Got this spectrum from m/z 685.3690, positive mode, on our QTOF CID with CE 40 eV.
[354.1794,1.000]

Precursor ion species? [2M+Na]+. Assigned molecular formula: C18H25N3O3.
